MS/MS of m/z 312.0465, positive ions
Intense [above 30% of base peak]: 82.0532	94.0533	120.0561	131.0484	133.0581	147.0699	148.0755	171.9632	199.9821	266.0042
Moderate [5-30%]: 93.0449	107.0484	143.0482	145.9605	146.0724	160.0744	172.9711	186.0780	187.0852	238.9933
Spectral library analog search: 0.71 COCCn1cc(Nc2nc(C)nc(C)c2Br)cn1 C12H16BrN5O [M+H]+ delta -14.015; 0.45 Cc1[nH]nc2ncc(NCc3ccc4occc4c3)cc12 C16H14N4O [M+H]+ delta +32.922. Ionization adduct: [M+H]+. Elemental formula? C11H14BrN5O. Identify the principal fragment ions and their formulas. 266.0042 C9H9BrN5+, 171.9632 C5H5BrN2+, 120.0561 C6H6N3+, 94.0533 C5H6N2+, 82.0532 C4H6N2+. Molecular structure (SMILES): COCCn1cc(Nc2ncnc(C)c2Br)cn1. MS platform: Bruker timsTOF Pro 2. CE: 60 eV. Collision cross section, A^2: 165.9.
